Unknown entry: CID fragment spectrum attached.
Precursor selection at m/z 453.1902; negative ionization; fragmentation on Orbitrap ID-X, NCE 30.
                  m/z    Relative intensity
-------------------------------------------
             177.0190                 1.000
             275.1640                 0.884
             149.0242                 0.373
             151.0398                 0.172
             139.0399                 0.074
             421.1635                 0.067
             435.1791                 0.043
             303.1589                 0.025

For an [M-H]- ion, the uncharged species has mass 453.1902 + 1.0073 = 454.1975 Da.
For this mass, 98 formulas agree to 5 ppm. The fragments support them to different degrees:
C19H27FN6O6 -0.3 ppm, 100%
C20H31N4O6P -1.4 ppm, 100%
C24H29F3O5 +1.7 ppm, 100%
C26H30O7 -3.7 ppm, 100%
Tied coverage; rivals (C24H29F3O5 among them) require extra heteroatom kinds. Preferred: C26H30O7, -3.7 ppm, RDBE 12.
The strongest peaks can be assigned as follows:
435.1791 C26H27O6-, loss of water (H2O)
421.1635 C25H25O6-, loss of methanol (CH4O)
275.1640 C17H23O3-, loss of C9H6O4
177.0190 C9H5O4-, loss of C17H24O3
151.0398 C8H7O3-, loss of C18H22O4
149.0242 C8H5O3-, loss of C18H24O4
139.0399 C7H7O3-, loss of C19H22O4
Bond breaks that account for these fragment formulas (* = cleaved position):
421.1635 *c1cc(O)c(CC(CC=C(C)C)C(=C)C)c2c1C(=O)C(O)C(c1ccc(O)cc1O)O2
275.1640 *Oc1c(*)c(OC)cc(O)c1CC(CC=C(C)C)C(=C)C
177.0190 *C(=O)C(O)C(*)c1ccc(O)cc1O
151.0398 *C(O)C(*)c1ccc(O)cc1O
Identity: Kushenol I, C26H30O7, structure C=C(C)C(CC=C(C)C)Cc1c(O)cc(OC)c2c1OC(c1ccc(O)cc1O)C(O)C2=O.
What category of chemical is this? Phenylpropanoids and polyketides > Flavonoids > Flavans
source_family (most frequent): Fabaceae
